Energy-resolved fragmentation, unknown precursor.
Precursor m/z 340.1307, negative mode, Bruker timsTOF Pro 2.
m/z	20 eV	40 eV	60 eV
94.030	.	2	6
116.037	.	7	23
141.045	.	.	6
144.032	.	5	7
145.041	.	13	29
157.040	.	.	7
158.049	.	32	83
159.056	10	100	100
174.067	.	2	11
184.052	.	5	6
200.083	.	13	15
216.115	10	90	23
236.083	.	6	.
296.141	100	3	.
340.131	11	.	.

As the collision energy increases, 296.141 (C17H18N3O2-) gives way to 159.056 (C9H7N2O-) as the dominant ion.
Question: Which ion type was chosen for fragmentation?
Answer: [M-H]-
Question: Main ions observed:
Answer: 296.141 C17H18N3O2-; 216.115 C12H14N3O-; 200.083 C11H10N3O-; 174.067 C9H8N3O-; 159.056 C9H7N2O-; 158.049 C9H6N2O-; 145.041 C8H5N2O-
Question: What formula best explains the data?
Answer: C18H19N3O4
Question: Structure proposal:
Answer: CC(C)N(Cc1nc2ccccc2c(=O)[nH]1)Cc1ccc(C(=O)O)o1
